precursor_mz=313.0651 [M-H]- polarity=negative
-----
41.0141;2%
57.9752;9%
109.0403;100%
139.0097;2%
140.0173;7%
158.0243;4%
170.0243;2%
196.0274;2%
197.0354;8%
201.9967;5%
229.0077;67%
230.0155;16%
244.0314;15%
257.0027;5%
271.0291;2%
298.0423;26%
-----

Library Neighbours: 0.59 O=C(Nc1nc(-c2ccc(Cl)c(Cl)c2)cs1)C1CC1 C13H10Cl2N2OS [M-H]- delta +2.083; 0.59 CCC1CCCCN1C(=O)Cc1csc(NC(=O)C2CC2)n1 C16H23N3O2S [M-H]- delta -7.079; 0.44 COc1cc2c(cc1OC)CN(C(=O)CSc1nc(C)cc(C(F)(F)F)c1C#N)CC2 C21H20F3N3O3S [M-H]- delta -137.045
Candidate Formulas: C16H14N2O3S (-0.4 ppm), C9H17ClFN4O3P (+4.1 ppm), C7H14F4N2O7 (-4.3 ppm); 36 CHNOPSFCl formulas within 5 ppm
Formula: C16H14N2O3S
Fragments: 298.0423 C15H10N2O3S-; 257.0027 C12H5N2O3S-; 244.0314 C12H8N2O2S-; 230.0155 C11H6N2O2S-; 229.0077 C11H5N2O2S-
Rdbe: 11
Smiles: COc1ccc2oc(-c3csc(NC(=O)C4CC4)n3)cc2c1
Instrument: Orbitrap ID-X
Collision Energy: 60% (normalized)
